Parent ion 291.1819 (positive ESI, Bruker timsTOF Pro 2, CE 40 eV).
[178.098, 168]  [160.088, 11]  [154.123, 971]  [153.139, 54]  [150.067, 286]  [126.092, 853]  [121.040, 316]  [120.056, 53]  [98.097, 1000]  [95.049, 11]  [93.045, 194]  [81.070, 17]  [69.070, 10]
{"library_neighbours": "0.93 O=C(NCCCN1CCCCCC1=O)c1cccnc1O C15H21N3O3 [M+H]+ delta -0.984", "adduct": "[M+H]+", "neutral_mass": "290.1743", "formula": "C15H22N4O2", "name": "5-methyl-N-[3-(2-oxoazepan-1-yl)propyl]pyrazine-2-carboxamide", "smiles": "Cc1cnc(C(=O)NCCCN2CCCCCC2=O)cn1"}
